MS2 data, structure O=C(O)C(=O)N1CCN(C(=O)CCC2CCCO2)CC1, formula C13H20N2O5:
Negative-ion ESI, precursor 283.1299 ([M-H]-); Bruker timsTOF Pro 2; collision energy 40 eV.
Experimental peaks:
127.088 100 C6H11N2O-
125.061 56 C7H9O2-
126.093 33 C7H12NO-
209.130 30 C11H17N2O2-
125.073 17 C6H9N2O-
95.050 16 C6H7O-
168.103 13 C9H14NO2-
72.045 13 C3H6NO-
Collision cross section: 175.4
